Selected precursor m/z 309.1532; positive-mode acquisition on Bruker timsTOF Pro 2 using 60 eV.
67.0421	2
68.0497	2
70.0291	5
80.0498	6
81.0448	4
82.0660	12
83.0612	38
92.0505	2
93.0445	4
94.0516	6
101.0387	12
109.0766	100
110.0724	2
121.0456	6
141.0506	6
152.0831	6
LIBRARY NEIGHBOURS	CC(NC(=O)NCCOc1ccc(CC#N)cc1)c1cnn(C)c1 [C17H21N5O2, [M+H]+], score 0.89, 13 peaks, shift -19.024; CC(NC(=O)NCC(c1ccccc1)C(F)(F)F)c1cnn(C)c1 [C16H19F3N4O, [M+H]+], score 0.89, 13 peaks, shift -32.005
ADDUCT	[M+H]+
NEUTRAL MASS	308.1449
FORMULA	C15H18F2N4O
FRAGMENTS	109.0766 C6H9N2+, 101.0387 C8H5+, 83.0612 C4H7N2+
GROUPS	urea; benzene ring; pyrazole; aryl fluoride
SMILES	CC(NC(=O)NCCc1ccc(F)cc1F)c1cnn(C)c1
